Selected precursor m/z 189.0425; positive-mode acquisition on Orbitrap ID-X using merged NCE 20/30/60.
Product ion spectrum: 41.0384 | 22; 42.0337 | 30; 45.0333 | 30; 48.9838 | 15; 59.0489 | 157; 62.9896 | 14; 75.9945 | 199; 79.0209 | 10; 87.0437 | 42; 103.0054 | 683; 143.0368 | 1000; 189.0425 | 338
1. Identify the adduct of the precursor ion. [M+H]+
2. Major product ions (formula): 143.0368 C6H8ClN2+, 103.0054 C3H4ClN2+, 87.0437 C4H7O2+, 59.0489 C3H7O+
3. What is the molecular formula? C7H9ClN2O2
4. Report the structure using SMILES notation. CC(C)(C(=O)O)n1cc(Cl)cn1
5. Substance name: 2-(4-chloro-1H-pyrazol-1-yl)-2-methylpropanoic acid
